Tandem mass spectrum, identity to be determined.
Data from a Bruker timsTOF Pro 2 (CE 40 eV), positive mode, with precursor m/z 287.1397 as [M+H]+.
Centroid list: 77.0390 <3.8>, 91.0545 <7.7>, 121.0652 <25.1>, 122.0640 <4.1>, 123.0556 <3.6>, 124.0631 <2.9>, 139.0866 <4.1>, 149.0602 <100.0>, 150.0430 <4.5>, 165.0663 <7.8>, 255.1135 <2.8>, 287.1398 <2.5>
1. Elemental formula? C16H18N2O3
2. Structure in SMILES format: COc1ccc(C(=O)Nc2ccc(OC)nc2C)c(C)c1
